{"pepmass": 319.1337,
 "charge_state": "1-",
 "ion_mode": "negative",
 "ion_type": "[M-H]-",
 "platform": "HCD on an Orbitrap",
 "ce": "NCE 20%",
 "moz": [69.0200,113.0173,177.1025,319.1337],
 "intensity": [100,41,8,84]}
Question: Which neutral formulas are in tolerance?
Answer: C15H21N4O2P (+2.4 ppm), C14H20N6OS (-3.0 ppm), C18H21FO4 (-4.4 ppm); 22 CHNOPSFCl formulas within 5 ppm
Question: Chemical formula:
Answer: C14H20N6OS
Question: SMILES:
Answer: Cc1cnc(NC(=O)CC2(Cn3cnnn3)CCCCC2)s1
